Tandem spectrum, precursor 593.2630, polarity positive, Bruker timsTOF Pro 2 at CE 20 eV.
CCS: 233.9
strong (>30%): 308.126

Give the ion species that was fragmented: [2M+Na]+
Elemental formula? C17H19NO3
Which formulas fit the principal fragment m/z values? 308.126 C17H19NNaO3+
What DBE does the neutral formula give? 9
